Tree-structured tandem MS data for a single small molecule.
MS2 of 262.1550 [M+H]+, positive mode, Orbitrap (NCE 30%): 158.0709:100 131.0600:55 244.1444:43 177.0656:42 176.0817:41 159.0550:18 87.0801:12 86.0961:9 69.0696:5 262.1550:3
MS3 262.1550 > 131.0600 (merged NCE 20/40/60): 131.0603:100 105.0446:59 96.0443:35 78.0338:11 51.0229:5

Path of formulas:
C14H20N3O2+ -(C6H13NO2)-> C8H7N2+
{"formula": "C14H19N3O2", "smiles": "CC(O)C(C)(C)NC(=O)Cc1cn2ccccc2n1"}
